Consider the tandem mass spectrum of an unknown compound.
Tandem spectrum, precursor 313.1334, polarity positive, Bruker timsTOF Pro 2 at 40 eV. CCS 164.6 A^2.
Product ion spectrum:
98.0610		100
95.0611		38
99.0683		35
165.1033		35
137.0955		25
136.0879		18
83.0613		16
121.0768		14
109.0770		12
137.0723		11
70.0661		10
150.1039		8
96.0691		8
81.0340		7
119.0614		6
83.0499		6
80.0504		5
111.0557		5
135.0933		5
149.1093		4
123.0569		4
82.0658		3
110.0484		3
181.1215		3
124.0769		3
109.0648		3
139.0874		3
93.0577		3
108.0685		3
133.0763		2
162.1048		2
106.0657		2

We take [M+H]+, so the intact neutral weighs 313.1334 - 1.0073 = 312.1261 Da.
Taking C13H20N4O3S from the 42 candidates at 10 ppm (+1.6 ppm error, RDBE 6).
Formulas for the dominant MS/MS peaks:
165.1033 C9H13N2O+, loss of C4H8N2O2S
137.0723 C7H9N2O+, loss of C6H12N2O2S
136.0879 C7H10N3+, loss of C6H11NO3S
121.0768 C7H9N2+, loss of C6H12N2O3S
109.0770 C6H9N2+, loss of C7H12N2O3S
98.0610 C5H8NO+, loss of C8H13N3O2S
95.0611 C5H7N2+, loss of C8H14N2O3S
83.0613 C4H7N2+, loss of C9H14N2O3S
70.0661 C4H8N+, loss of C9H13N3O3S
Confirmed: Cn1cc(C2OCCCC2NS(=O)(=O)CCCC#N)cn1 (C13H20N4O3S).
